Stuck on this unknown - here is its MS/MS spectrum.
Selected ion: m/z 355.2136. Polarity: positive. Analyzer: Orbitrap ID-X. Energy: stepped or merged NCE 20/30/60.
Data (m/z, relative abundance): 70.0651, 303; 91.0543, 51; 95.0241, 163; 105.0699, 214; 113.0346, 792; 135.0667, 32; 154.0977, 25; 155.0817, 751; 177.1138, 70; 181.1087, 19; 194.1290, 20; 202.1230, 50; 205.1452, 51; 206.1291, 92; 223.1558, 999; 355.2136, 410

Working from [M+H]+: M = 355.2136 - 1.0073 = 354.2063 Da.
At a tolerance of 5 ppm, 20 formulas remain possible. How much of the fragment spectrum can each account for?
C17H27FN4O3 -1.1 ppm, 100%
C20H26N4O2 +2.1 ppm, 100%
C18H31N2O3P -2.6 ppm, 64%
C10H24F2N10O2 +3.2 ppm, 84%
Tied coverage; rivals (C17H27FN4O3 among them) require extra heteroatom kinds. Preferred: C20H26N4O2, +2.1 ppm, RDBE 10.
Main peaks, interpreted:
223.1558 C11H19N4O+, loss of C9H8O
155.0817 C7H11N2O2+, loss of C13H16N2
105.0699 C8H9+, loss of C12H18N4O2
95.0241 C4H3N2O+, loss of C16H24N2O
70.0651 C4H8N+, loss of C16H19N3O2; pyrrolinium (proline/pyrrolidine immonium)
Pieces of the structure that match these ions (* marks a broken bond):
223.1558 *N1CCC(NC(=O)c2cn(C(C)C)cn2)C1
155.0817 *CC(=O)N1CCC(NC(*)=O)C1
105.0699 *CCc1ccccc1
95.0241 *C(=O)c1cn(*)cn1
These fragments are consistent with N-[1-(3-phenylpropanoyl)pyrrolidin-3-yl]-1-(propan-2-yl)-1H-imidazole-4-carboxamide, C20H26N4O2 (CC(C)n1cnc(C(=O)NC2CCN(C(=O)CCc3ccccc3)C2)c1).
